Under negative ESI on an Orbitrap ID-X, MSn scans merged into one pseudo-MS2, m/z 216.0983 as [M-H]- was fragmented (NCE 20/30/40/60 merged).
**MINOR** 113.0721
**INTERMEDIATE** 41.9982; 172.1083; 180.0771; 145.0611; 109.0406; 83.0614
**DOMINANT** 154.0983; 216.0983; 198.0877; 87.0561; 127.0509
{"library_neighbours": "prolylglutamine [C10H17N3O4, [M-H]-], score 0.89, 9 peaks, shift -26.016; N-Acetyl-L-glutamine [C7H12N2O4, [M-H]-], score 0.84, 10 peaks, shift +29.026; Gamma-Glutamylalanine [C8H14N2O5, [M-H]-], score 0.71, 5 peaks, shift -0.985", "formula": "C8H15N3O4", "fragments": "198.0877 C8H12N3O3-; 154.0983 C7H12N3O-; 87.0561 C3H7N2O-", "groups": "carboxylic acid, amide, primary amine", "name": "l-Alanyl-l-glutamine", "smiles": "OC(=O)C(CCC(N)=O)NC(=O)C(C)N"}
